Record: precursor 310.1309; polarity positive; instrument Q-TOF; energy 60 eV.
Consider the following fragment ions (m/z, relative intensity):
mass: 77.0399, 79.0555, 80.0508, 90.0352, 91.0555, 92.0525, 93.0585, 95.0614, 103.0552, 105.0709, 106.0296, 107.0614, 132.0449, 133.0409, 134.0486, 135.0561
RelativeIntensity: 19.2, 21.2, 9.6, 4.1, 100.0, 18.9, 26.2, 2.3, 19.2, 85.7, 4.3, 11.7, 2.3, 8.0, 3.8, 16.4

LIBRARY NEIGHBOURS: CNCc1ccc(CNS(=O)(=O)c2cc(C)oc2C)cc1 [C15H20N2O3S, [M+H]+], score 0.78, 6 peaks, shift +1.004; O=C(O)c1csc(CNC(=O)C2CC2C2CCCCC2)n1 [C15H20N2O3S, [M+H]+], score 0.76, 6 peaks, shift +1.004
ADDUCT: [M+H]+
NEUTRAL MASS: 309.1226
FORMULA: C16H15N5O2
PRECURSOR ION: C16H16N5O2+
FRAGMENTS: 105.0709 C8H9+, 93.0585 C6H7N+, 91.0555 C7H7+
RDBE: 12
SMILES: O=C(CCc1ccccc1)Nc1ccc(-n2nn[nH]c2=O)cc1
